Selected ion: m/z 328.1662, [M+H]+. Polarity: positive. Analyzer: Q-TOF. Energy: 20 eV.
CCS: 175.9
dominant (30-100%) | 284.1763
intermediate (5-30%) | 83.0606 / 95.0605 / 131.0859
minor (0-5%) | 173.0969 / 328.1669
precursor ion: C18H22N3O3+
fragments: 284.1763 C17H22N3O+, 131.0859 C10H11+, 95.0605 C5H7N2+, 83.0606 C4H7N2+
neutral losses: CO2 (carbon dioxide) to 284.1763
formula: C18H21N3O3
groups: carboxylic acid; amide; benzene ring; pyrazole
name: 2-(1-methyl-1H-pyrazol-5-yl)-2-[2-(1,2,3,4-tetrahydronaphthalen-1-yl)acetamido]acetic acid
smiles: C(=O)(CC1CCCc2ccccc21)NC(C(=O)O)c1ccnn1C
